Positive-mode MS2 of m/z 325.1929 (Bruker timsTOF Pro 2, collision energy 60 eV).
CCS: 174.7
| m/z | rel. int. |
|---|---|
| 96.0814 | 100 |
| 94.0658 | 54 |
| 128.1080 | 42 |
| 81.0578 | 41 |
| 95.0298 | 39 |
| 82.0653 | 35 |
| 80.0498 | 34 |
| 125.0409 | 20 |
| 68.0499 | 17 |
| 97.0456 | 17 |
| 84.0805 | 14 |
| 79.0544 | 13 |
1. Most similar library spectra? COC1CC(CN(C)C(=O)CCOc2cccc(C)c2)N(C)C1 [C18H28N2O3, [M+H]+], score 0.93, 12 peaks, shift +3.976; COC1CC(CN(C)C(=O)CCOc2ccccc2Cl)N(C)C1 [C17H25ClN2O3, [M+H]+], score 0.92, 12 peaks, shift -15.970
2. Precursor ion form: [M+H]+
3. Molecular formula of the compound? C17H25FN2O3
4. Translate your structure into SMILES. COC1CC(CN(C)C(=O)CCOc2ccc(F)cc2)N(C)C1
